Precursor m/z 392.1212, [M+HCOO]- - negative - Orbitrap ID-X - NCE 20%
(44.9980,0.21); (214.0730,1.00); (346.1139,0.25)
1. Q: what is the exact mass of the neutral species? 347.1230
2. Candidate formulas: C15H17N5O5 (+0.1 ppm), C12H21ClF3N3O3 (+1.9 ppm), C18H22ClN3S (+2.0 ppm), C18H16F3N3O (-4.5 ppm); 35 CHNOPSFCl formulas within 5 ppm
3. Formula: C15H17N5O5
4. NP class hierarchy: Alkaloids > Pseudoalkaloids
5. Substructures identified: alcohol, furan, imidazole, pyrimidine
6. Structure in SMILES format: OCC1OC(n2cnc3c(NCc4ccco4)ncnc32)C(O)C1O
7. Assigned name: Kinetin riboside
8. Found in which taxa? Cocos nucifera
